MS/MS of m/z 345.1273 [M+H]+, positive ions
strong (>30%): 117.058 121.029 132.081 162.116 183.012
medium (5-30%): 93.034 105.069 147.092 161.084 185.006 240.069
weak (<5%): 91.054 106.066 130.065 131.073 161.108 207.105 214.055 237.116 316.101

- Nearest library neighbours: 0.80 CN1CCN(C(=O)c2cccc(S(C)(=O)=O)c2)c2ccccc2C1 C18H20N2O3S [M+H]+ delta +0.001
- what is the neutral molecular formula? C18H20N2O3S
- Annotate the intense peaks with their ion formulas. 240.069 C11H14NO3S+, 183.012 C8H7O3S+, 162.116 C10H14N2+, 132.081 C9H10N+, 117.058 C8H7N+
- Rings/DBs: 10
- Structure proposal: CN1CCN(C(=O)c2ccc(S(C)(=O)=O)cc2)c2ccccc2C1
- Instrument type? Bruker timsTOF Pro 2
- Collision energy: 40 eV
- CCS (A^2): 185.7
